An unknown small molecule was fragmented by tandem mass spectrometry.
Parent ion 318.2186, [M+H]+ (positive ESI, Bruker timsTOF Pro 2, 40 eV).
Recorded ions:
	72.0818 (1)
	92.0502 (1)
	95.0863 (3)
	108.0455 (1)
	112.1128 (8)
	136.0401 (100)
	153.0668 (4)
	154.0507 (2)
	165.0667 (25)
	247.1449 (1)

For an [M+H]+ ion, the uncharged species has mass 318.2186 - 1.0073 = 317.2113 Da.
Within 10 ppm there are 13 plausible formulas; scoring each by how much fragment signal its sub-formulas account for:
C11H27N9S +1.0 ppm, 99%
C18H27N3O2 +3.1 ppm, 99%
C13H28ClN7 +5.8 ppm, 98%
C11H24FN9O +8.0 ppm, 99%
Spectrum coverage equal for C18H27N3O2 and C11H27N9S. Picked C18H27N3O2, +3.1 ppm, RDBE 7.
Main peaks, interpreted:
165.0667 C8H9N2O2+, loss of C10H19N
153.0668 C7H9N2O2+, loss of C11H19N
136.0401 C7H6NO2+, loss of C11H22N2
112.1128 C7H14N+, loss of C11H14N2O2
95.0863 C7H11+, loss of C11H17N3O2
The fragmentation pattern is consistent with CCC1(N2CCCC2)CCN(C(=O)c2cncc(C)c2O)CC1, formula C18H27N3O2.
